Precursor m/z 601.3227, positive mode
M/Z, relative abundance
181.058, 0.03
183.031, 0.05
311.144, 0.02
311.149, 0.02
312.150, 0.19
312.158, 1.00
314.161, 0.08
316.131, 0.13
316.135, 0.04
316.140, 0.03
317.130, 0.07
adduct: [2M+Na]+
formula: C17H23NO3
fragments: 312.158 C17H23NNaO3+
instrument: Bruker timsTOF Pro 2
collision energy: 40 eV
